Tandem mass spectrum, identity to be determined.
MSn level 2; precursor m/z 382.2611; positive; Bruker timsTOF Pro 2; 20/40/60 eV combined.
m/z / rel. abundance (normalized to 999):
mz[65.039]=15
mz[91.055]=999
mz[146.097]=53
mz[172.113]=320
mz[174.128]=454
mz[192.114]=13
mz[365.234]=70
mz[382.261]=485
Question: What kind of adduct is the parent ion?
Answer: [M+H]+
Question: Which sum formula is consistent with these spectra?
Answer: C22H31N5O
Question: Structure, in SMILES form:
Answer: CCn1cc(C2NC(=O)CCC2NC2CCN(Cc3ccccc3)CC2)cn1
Question: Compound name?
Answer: (5R,6S)-5-[(1-benzylpiperidin-4-yl)amino]-6-(1-ethyl-1H-pyrazol-4-yl)piperidin-2-one
